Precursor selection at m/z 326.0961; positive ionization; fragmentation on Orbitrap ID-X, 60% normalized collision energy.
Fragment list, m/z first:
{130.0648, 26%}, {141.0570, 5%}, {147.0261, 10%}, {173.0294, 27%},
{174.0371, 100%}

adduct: [M+H]+
neutral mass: 325.0885
fragments: 174.0371 C10H8NS+; 173.0294 C10H7NS+
formula: C17H15N3O2S
rdbe: 12
smiles: O=C(NCc1cccnc1-c1cccs1)c1cc(C2CC2)on1
